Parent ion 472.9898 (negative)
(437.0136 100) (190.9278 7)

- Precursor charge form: [M+Cl]-
- Calc. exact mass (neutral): 438.0208
- Molecular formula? C19H16Cl2N2O4S
- Assign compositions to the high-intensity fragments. 437.0136 C19H15Cl2N2O4S-
- Structural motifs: amide, sulfonamide, benzene ring, furan, aryl chloride
- What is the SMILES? CN(Cc1ccco1)S(=O)(=O)c1ccc(C(=O)Nc2cc(Cl)ccc2Cl)cc1
- MS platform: Orbitrap ID-X
- Collision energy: NCE 15%
